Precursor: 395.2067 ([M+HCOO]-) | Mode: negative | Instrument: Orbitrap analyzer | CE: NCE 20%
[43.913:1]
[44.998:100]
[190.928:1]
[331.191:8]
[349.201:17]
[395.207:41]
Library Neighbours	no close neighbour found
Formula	C20H30O5
Np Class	Terpenoids; Diterpenoids; Kaurane and Phyllocladane diterpenoids
Groups	ketone, alcohol
Smiles	OC1CCC(C)(C)C2CC(O)C34C(=O)C(=C)C(CCC3C12CO)C4O
Name	kamebakaurin
